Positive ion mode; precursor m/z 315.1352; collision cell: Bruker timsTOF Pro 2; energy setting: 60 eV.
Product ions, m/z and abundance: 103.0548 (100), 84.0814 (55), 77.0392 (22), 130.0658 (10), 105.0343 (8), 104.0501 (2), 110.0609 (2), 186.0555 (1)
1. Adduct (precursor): [M+H]+
2. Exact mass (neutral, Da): 314.1267
3. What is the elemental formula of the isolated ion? C17H19N2O4+
4. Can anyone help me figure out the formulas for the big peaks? 130.0658 C9H8N+, 105.0343 C7H5O+, 84.0814 C5H10N+, 77.0392 C6H5+
5. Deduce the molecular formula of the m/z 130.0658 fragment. C9H8N+
6. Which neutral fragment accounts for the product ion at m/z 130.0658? C8H11NO4
7. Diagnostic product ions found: 84.0814 = tetrahydropyridinium (piperidine type); 77.0392 = phenyl
8. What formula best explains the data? C17H18N2O4
9. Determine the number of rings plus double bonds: 10
10. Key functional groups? carboxylic acid; amide; benzene ring; piperidine
11. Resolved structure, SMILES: O=C(O)C1CCCCN1C(=O)Cc1coc(-c2ccccc2)n1
